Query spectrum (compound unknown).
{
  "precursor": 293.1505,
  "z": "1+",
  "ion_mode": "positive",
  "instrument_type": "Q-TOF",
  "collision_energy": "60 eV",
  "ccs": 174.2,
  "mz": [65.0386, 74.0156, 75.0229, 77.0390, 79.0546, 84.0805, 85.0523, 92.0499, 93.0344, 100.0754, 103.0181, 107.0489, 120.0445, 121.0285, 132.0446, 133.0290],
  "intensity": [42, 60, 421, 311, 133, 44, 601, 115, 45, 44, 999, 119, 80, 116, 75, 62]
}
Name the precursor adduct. [M+H]+. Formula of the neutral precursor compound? C15H20N2O4. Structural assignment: CC1CCOCCN1C(=O)COc1ccc(C(N)=O)cc1.
